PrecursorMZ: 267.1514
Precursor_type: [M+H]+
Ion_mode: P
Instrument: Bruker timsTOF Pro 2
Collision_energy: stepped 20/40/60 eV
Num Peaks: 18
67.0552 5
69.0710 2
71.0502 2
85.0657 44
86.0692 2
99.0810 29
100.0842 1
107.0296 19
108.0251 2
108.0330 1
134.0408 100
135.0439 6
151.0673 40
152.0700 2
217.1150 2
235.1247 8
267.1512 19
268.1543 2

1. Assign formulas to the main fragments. 151.0673 C8H8FN2+; 134.0408 C8H5FN+; 107.0296 C7H4F+; 99.0810 C6H11O+; 85.0657 C5H9O+
2. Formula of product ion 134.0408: C8H5FN+
3. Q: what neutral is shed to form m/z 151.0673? C6H12O2
4. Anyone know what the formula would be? C14H19FN2O2
5. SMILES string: COCC(C)(CCO)NCc1cc(C#N)ccc1F
